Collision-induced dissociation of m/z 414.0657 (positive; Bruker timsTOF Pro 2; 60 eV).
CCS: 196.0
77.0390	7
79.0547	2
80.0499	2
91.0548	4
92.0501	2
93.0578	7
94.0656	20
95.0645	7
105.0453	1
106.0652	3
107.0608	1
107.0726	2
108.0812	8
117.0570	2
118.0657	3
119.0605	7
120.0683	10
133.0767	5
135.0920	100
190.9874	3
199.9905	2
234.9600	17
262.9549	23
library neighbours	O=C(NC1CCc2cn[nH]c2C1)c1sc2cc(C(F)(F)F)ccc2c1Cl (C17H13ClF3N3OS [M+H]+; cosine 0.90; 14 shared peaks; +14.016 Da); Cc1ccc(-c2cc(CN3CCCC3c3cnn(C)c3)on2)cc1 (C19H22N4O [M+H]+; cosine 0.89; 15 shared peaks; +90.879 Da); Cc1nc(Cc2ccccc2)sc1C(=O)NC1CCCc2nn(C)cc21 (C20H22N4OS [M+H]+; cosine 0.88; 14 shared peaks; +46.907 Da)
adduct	[M+H]+
formula	C18H15ClF3N3OS
fragments	262.9549 C10H3ClF3OS+; 135.0920 C8H11N2+; 94.0656 C6H8N+
diagnostic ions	77.0390 = phenyl
groups	amide; benzene ring; thiophene; pyrazole; trifluoromethyl; aryl chloride
smiles	s1c(C(=O)NC2CCCc3c2cnn3C)c(Cl)c2ccc(C(F)(F)F)cc12
